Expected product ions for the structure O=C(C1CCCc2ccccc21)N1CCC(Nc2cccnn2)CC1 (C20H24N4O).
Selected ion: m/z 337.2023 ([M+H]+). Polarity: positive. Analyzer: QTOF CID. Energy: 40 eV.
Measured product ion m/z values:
strong (>30%): 131.0860 [C10H11+]
medium (5-30%): 96.0557 [C4H6N3+] 84.0809 [C5H10N+] 179.1297 [C9H15N4+] 91.0540 [C7H7+] 162.1030 [C9H12N3+]
weak (<5%): 82.0651 [C5H8N+] 129.0699 [C10H9+]
